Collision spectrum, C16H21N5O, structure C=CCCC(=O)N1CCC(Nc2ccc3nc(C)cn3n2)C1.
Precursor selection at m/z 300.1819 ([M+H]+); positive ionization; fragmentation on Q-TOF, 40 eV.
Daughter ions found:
> 30 %	149.083 [C7H9N4+]
5–30 %	96.046 [C5H6NO+], 134.072 [C7H8N3+], 148.076 [C9H10NO+], 173.083 [C9H9N4+], 175.099 [C9H11N4+], 187.099 [C10H11N4+], 189.112, 201.114 [C11H13N4+], 216.125 [C11H14N5+], 218.141 [C11H16N5+], 300.183 [C16H22N5O+]
≤ 5 %	122.072, 152.108 [C9H14NO+], 190.111 [C9H12N5+]
